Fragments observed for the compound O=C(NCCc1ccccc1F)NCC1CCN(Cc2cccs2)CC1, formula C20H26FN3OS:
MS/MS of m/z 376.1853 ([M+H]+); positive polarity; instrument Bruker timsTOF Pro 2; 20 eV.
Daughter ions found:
Peak m/z	intensity [%]	Annotation
97.011	23	C5H5S+
141.103	3	C7H13N2O+
211.126	2	C11H19N2S+
236.092	7
237.106	100	C12H17N2OS+
239.104	6
278.166	2	C15H21FN3O+
376.186	86	C20H27FN3OS+
Ion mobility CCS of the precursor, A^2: 185.9
